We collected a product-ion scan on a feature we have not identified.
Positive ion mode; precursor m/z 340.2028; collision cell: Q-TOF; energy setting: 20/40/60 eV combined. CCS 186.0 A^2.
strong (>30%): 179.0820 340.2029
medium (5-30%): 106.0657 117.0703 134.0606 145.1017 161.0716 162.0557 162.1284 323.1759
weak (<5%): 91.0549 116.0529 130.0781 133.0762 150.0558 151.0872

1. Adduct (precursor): [M+H]+
2. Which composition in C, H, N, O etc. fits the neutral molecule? C20H25N3O2
3. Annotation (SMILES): CC1C(c2ccccc2)CCN1C(=O)c1ncoc1C1CCNCC1
4. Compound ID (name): 4-[4-(2-methyl-3-phenylpyrrolidine-1-carbonyl)-1,3-oxazol-5-yl]piperidine
